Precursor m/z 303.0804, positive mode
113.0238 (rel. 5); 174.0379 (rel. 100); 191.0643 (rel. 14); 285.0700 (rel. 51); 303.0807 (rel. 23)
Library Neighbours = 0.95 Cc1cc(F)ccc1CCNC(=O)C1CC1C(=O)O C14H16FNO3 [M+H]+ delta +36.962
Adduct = [M+H]+
Candidate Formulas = C23H10O (-0.1 ppm), C15H14N2O3S (+2.0 ppm), C17H12F2O3 (-7.7 ppm), C16H15O4P (+7.7 ppm), C15H17ClF2S (+7.8 ppm); 59 CHNOPSFCl formulas within 10 ppm
Formula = C15H14N2O3S
Precursor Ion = C15H15N2O3S+
Fragments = 285.0700 C15H13N2O2S+; 191.0643 C10H11N2S+; 174.0379 C10H8NS+; 113.0238 C5H5O3+
Rdbe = 10
Smiles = O=C(O)C1CC1C(=O)NCc1csc(-c2ccccc2)n1
Instrument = Bruker timsTOF Pro 2
Collision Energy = 20 eV
Ccs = 165.9
